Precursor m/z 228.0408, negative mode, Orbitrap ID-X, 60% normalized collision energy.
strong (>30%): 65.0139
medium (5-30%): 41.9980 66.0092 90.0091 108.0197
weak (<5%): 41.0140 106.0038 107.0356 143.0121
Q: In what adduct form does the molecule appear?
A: [M-H]-
Q: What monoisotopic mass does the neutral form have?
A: 229.0479
Q: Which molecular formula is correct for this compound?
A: C6H8ClN7O
Q: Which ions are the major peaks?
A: 90.0091 C4N3-; 66.0092 C2N3-; 41.9980 CNO-
Q: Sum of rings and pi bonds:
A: 6
Q: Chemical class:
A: Pyrazines
Q: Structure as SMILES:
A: NC(N)=NC(=O)c1nc(Cl)c(N)nc1N
Q: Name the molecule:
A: Amiloride
